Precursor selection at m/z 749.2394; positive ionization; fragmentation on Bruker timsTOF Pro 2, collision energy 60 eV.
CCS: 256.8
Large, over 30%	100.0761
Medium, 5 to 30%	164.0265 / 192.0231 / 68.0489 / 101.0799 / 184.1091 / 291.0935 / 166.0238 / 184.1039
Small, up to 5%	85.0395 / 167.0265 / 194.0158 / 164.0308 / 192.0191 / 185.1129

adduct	[2M+H]+
formula	C18H19ClN4O3
precursor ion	C36H39Cl2N8O6+
smiles	COC1CC(c2nnc(C)o2)N(C(=O)Cc2c[nH]c3cc(Cl)ccc23)C1
